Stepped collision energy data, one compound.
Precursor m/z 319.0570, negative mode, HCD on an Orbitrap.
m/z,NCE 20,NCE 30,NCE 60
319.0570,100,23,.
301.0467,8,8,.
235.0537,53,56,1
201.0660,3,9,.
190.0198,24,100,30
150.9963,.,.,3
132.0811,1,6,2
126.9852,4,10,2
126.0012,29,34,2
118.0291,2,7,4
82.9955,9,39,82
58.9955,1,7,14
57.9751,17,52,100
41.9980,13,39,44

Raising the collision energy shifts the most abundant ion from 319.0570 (C15H15N2O2S2-) to 57.9751 (CNS-).
Question: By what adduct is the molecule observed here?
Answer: [M-H]-
Question: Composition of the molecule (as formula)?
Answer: C15H16N2O2S2
Question: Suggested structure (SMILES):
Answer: O=C(NC(=S)N(CCO)Cc1ccccc1)c1cccs1
Question: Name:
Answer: N-[benzyl(2-hydroxyethyl)carbamothioyl]thiophene-2-carboxamide
